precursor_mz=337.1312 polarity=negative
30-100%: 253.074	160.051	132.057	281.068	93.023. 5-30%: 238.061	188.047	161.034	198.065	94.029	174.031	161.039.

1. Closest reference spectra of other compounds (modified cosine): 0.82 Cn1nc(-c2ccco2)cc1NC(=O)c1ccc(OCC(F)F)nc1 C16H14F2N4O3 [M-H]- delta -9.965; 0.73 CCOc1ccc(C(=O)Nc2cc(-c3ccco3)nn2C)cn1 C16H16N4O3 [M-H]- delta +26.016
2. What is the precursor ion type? [M-H]-
3. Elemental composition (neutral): C18H18N4O3
4. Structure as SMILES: Cn1nc(-c2ccco2)cc1NC(=O)c1ccc(OCC2CC2)nc1
5. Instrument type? Bruker timsTOF Pro 2
6. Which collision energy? 60 eV
7. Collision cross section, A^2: 192.9
